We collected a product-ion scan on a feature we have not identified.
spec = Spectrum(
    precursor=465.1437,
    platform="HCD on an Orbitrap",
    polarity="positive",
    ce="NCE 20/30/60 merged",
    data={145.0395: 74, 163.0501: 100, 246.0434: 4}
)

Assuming [M+H]+, subtracting the adduct gives 465.1437 - 1.0073 = 464.1364 Da for the neutral.
Elemental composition C23H21ClN6O3 (+0.1 ppm, RDBE 16), picked from 170 formulas within 5 ppm.
Candidate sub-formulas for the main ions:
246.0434 C12H9ClN3O+, loss of C11H13N3O2
163.0501 C8H7N2O2+, loss of C15H15ClN4O
145.0395 C8H5N2O+, loss of C15H17ClN4O2
Cleavage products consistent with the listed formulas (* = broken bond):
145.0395 *C(=O)c1ncn2ccccc12
Identification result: THPP-1 (C23H21ClN6O3) with SMILES COCCOc1nc(-c2ccc(Cl)nc2)nc2c1CN(C(=O)c1ncn3ccccc13)CC2.
